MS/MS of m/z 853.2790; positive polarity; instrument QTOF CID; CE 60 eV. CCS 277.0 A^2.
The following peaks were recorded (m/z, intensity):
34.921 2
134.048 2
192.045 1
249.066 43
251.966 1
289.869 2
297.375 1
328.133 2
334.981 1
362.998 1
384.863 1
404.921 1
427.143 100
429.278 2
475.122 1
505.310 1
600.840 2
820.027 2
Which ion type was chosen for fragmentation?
[2M+H]+
Provide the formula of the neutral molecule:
C21H22N4O4S
Identify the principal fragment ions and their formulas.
427.143 C21H23N4O4S+, 249.066 C15H9N2O2+
How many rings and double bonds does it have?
13
Top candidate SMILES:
CS(=O)(=O)N1CCCN(C(=O)c2ccc(-n3cnc4ccccc4c3=O)cc2)CC1
